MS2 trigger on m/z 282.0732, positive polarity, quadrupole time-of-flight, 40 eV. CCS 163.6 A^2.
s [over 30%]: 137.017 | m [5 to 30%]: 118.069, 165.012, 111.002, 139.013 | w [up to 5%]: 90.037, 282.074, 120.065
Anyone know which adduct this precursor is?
[M+H]+
Neutral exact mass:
281.0657
What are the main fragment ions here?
165.012 C7H5N2OS+, 137.017 C6H5N2S+, 118.069 C5H12NS+
What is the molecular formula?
C12H15N3OS2
Calc. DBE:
7
Detected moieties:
amide, thioether, imidazole, thiazole
Structure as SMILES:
O=C(Cc1cn2ccsc2n1)N1CCCSCC1
